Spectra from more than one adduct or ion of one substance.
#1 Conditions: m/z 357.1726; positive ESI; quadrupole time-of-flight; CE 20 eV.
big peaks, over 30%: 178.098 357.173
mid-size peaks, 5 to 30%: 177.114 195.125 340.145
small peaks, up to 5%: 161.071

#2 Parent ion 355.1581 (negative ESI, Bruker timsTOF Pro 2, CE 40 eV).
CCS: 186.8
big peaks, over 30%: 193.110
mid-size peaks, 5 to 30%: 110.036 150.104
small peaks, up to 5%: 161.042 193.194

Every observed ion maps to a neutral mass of 356.1653 from 357.1726 as [M+H]+; 356.1654 from 355.1581 as [M-H]-.
- What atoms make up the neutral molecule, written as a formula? C19H21FN4O2
- For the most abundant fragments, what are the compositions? from the [M-H]- precursor, 193.110 C9H13N4O-, 161.042 C10H6FO-, 150.104 C8H12N3-, 110.036 C4H4N3O-
- In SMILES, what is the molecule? n1cc(C(N)=O)c(C2CCCCN2C(=O)CC=Cc2cccc(F)c2)[nH]1
- Record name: 5-{1-[4-(3-fluorophenyl)but-3-enoyl]piperidin-2-yl}-1H-pyrazole-4-carboxamide
